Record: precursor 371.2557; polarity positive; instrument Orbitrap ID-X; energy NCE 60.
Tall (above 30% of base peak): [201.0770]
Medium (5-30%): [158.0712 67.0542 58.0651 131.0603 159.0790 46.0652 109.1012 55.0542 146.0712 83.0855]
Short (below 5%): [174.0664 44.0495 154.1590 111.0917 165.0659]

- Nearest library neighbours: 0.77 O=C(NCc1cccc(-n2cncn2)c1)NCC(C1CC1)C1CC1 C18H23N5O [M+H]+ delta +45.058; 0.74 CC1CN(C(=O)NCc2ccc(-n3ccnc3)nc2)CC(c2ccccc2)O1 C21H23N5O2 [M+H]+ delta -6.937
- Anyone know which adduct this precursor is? [M+H]+
- Which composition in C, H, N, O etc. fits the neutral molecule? C20H30N6O
- Which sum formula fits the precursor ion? C20H31N6O+
- For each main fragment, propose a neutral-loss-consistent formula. 201.0770 C10H9N4O+; 159.0790 C9H9N3+; 158.0712 C9H8N3+; 67.0542 C5H7+; 58.0651 C3H8N+
- Seeing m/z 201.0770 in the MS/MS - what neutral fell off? C10H22N2
- What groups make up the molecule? tertiary amine; urea; pyridine; imidazole
- Canonical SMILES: CN(C)C(CNC(=O)NCc1ccc(-n2ccnc2)nc1)C1CCCCC1
